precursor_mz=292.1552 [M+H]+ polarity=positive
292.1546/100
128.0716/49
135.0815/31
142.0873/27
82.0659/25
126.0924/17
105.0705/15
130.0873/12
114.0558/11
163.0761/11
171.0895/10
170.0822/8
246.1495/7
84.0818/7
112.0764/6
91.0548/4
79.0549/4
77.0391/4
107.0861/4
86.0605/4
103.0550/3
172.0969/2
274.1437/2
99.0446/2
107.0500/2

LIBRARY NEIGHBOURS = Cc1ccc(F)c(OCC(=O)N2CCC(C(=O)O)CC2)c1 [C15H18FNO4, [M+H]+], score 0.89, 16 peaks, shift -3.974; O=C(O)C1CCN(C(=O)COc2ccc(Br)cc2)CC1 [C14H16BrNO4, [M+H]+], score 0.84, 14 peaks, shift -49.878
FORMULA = C16H21NO4
FRAGMENTS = 142.0873 C7H12NO2+, 135.0815 C9H11O+, 128.0716 C6H10NO2+, 126.0924 C7H12NO+, 82.0659 C5H8N+
SMILES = Cc1ccc(C)c(OCC(=O)N2CCC(C(=O)O)CC2)c1
NAME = 1-[2-(2,5-dimethylphenoxy)acetyl]piperidine-4-carboxylic acid
INSTRUMENT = Bruker timsTOF Pro 2
COLLISION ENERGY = 20/40/60 eV combined
CCS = 173.8
